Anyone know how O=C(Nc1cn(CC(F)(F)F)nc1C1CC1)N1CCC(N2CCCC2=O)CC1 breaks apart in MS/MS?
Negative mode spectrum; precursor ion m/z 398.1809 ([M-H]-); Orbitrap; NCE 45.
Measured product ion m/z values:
84.0448 (21)
135.0170 (32)
143.0056 (22)
148.0510 (27)
163.0119 (100)
210.0479 (52)
230.0542 (33)
271.1551 (19)
398.1784 (12)
